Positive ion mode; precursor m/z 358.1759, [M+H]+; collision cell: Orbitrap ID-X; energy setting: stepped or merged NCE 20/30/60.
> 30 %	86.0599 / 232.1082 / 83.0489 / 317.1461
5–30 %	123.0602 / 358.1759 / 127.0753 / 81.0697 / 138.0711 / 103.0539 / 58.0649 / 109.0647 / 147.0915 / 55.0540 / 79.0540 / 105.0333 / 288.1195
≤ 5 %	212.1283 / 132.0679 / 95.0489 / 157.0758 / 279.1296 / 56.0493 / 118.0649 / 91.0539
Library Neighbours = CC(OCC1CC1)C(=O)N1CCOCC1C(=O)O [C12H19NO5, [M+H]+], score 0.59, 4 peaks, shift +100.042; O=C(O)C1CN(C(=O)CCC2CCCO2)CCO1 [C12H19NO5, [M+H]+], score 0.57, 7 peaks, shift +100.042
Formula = C19H23N3O4
Precursor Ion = C19H24N3O4+
Fragments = 232.1082 C12H14N3O2+, 86.0599 C4H8NO+, 83.0489 C5H7O+
Groups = amide, benzene ring, morpholine
Smiles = o1nc(C2COCCN2C(=O)CCC2CCOC2)nc1-c1ccccc1
